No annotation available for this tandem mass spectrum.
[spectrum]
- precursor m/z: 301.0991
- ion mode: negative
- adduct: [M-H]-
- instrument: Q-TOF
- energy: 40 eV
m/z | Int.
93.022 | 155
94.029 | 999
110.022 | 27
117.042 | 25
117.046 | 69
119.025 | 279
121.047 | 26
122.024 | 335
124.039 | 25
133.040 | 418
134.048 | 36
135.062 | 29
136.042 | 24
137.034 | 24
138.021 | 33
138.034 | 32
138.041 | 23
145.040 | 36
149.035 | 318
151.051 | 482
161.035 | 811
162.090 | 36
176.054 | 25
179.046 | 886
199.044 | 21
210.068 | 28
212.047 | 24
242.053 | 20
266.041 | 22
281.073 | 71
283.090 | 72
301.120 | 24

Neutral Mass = 302.1067
Precursor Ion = C16H14FN2O3-
Fragments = 179.046 C8H7N2O3-; 161.035 C8H5N2O2-; 151.051 C7H7N2O2-; 133.040 C7H5N2O-; 94.029 C5H4NO-
Formula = C16H15FN2O3
Rdbe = 10
Groups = amide; alcohol; benzene ring; pyridine; pyrrolidine; aryl fluoride
Smiles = Oc1cccnc1C(=O)N1CC(O)CC1c1ccc(F)cc1
